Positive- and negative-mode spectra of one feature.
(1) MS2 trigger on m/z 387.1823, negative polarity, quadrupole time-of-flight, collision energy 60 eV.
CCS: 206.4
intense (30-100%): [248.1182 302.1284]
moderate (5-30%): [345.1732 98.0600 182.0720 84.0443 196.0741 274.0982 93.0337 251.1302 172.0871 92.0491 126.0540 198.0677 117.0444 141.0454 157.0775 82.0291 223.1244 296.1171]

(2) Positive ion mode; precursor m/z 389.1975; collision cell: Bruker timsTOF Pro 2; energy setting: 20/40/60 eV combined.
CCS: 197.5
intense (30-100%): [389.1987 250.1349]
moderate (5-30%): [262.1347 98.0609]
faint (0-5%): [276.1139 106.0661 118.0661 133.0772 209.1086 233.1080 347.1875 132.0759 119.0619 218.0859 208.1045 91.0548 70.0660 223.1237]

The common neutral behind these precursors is 388.1896 from 387.1823 as [M-H]-; 388.1902 from 389.1975 as [M+H]+.
{"formula": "C23H24N4O2", "fragments": "from the [M+H]+ precursor, 276.1139 C17H14N3O+, 262.1347 C17H16N3+, 250.1349 C16H16N3+, 98.0609 C5H8NO+", "smiles": "CC(=O)N1CCC(C(=O)Nc2cc(-c3ccc(C)cc3)nn2-c2ccccc2)C1", "name": "1-acetyl-N-[3-(4-methylphenyl)-1-phenyl-1H-pyrazol-5-yl]pyrrolidine-3-carboxamide"}
